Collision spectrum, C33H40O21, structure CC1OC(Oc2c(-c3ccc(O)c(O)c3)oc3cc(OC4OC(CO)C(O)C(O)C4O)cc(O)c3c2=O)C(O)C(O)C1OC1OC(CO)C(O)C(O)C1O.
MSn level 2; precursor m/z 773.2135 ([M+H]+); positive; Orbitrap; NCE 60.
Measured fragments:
55.0539:73[C4H7+] 57.0332:40[C3H5O+] 61.0279:37[C2H5O2+] 69.0331:83[C4H5O+] 71.0487:140[C4H7O+] 81.0332:31[C5H5O+] 83.0487:366[C5H7O+] 85.0280:399[C4H5O2+] 97.0279:78[C5H5O2+] 111.0436:63[C6H7O2+] 117.0331:43 137.0232:45[C7H5O3+] 145.0280:86 153.0177:58[C7H5O4+] 165.0178:42 177.0541:52 229.0500:61 257.0441:62[C14H9O5+] 285.0399:31[C15H9O6+] 303.0501:999[C15H11O7+]
